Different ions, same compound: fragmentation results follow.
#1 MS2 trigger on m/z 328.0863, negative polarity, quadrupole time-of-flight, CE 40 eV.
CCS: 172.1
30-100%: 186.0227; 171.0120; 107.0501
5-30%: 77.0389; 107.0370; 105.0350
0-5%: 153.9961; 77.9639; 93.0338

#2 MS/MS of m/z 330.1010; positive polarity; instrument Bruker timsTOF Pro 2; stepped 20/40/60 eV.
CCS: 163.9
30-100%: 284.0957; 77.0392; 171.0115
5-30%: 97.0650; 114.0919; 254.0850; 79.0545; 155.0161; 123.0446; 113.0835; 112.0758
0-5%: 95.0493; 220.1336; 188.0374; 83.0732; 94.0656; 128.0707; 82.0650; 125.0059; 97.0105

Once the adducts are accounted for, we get 329.0936 from 328.0863 as [M-H]-, 329.0937 from 330.1010 as [M+H]+.
FORMULA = C14H19NO6S
FRAGMENTS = from the [M-H]- precursor, 186.0227 C7H8NO3S-, 171.0120 C7H7O3S-, 107.0501 C7H7O-, 105.0350 C7H5O-, 77.0389 C6H5-
NAME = 2-(2-methoxybenzenesulfonamido)-2-(oxan-4-yl)acetic acid
SMILES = COc1ccccc1S(=O)(=O)NC(C(=O)O)C1CCOCC1
